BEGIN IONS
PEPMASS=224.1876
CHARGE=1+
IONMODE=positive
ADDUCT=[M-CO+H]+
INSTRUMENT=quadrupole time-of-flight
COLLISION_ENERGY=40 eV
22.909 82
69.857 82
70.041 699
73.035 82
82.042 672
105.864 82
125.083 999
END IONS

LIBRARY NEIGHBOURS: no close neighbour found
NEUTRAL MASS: 251.1746
FORMULA: C12H21N5O
PRECURSOR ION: C11H22N5+
FRAGMENTS: 125.083 C5H9N4+; 82.042 C3H4N3+; 70.041 C2H4N3+
SMILES: CCC1C(=O)NCCN1Cc1ncnn1C(C)C
